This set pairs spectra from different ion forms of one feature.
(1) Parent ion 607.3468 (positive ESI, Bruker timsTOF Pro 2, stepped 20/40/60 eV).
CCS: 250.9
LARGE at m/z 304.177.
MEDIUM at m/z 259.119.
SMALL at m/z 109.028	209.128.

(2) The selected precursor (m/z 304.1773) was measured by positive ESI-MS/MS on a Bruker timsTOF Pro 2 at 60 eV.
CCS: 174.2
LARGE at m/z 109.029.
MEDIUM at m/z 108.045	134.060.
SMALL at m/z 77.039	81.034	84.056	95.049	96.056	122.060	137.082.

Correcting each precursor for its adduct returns 303.1698 from 607.3468 as [2M+H]+, 303.1700 from 304.1773 as [M+H]+.
1. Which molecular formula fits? C15H21N5O2
2. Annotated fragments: from the [2M+H]+ precursor, 304.177 C15H22N5O2+, 259.119 C13H15N4O2+, 109.028 C6H5O2+
3. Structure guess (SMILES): Cc1cocc1C(=O)N1Cc2nnc(C)n2CC1CN(C)C
